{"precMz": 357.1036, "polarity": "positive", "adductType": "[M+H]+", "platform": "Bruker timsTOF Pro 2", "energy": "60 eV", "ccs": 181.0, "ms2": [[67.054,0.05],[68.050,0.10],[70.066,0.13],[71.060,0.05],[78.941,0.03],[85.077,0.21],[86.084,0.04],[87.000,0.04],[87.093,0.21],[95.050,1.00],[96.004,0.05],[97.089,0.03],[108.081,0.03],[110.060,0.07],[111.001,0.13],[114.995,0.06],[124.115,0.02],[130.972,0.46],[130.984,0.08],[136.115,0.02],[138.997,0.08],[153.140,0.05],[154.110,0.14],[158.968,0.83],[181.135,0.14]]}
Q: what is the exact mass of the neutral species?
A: 356.0961
Q: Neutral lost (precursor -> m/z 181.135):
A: C6H5ClO2S
Q: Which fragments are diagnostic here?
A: 70.066 = pyrrolinium (proline/pyrrolidine immonium)
Q: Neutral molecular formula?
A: C16H21ClN2O3S
Q: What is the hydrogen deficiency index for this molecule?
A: 7
Q: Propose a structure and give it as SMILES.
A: NC1CCN(C(=O)C2(S(=O)(=O)c3ccc(Cl)cc3)CCCC2)C1
